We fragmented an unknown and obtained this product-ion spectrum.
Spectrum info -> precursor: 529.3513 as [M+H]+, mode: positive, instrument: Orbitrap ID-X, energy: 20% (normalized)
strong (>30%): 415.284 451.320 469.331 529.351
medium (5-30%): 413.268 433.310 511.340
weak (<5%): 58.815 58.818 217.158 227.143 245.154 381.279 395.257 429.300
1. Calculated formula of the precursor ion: C32H49O6+
2. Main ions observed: 511.340 C32H47O5+, 469.331 C30H45O4+, 451.320 C30H43O3+, 415.284 C26H39O4+, 413.268 C26H37O4+
3. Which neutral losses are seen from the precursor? H2O (water) to 511.340, C2H4O2 (acetic acid) to 469.331
4. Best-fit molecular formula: C32H48O6
5. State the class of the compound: Lipids and lipid-like molecules / Prenol lipids
6. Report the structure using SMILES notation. CC(=O)OC(CC(C)C1=C2CC(O)C3C4(C)CCC(=O)C(C)(C)C4CCC3(C)C2(C)CC1=O)C1OC1(C)C
7. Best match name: Alisol C monoacetate
